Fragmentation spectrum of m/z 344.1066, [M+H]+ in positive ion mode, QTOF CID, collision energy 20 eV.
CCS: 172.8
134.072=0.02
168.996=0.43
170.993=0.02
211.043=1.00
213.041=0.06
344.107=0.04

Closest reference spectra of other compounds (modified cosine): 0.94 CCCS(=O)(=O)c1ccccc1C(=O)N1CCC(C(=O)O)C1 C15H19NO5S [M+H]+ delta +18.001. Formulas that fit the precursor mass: C17H17N3O3S (+0.8 ppm), C18H18NO4P (+5.8 ppm), C10H19F5NO4P (+6.2 ppm), C7H18ClF4N7S (+7.0 ppm), C11H22ClN3O5S (+7.2 ppm); 76 CHNOPSFCl formulas within 10 ppm. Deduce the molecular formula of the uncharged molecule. C17H17N3O3S. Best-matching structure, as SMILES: O=C(Nc1nc2ccccc2[nH]1)c1ccccc1S(=O)(=O)CCC.
